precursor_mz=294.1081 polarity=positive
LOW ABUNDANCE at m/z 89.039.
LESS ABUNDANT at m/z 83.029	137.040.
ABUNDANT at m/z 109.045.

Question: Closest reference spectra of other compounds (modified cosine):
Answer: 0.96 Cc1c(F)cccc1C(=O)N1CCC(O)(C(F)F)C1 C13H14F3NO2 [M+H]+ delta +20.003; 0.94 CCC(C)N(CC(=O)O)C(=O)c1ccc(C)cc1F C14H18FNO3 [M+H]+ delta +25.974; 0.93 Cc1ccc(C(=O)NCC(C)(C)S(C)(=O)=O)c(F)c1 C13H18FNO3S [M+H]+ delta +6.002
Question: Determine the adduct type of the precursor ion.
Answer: [M+H]+
Question: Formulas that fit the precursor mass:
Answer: C11H17F2N3O2S (-0.4 ppm), C16H20ClNS (+1.1 ppm), C14H16FN3OS (+3.5 ppm), C11H20FN3OS2 (-8.0 ppm), C16H17ClFNO (+8.7 ppm); 35 CHNOPSFCl formulas within 10 ppm
Question: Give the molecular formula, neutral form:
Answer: C14H16FN3OS
Question: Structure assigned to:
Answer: N-(3-tert-butyl-1,2,4-thiadiazol-5-yl)-4-fluoro-3-methylbenzamide
Question: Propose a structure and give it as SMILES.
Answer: Cc1cc(C(=O)Nc2nc(C(C)(C)C)ns2)ccc1F
Question: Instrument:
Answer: Bruker timsTOF Pro 2
Question: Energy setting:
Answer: 60 eV
Question: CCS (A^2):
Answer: 170.8
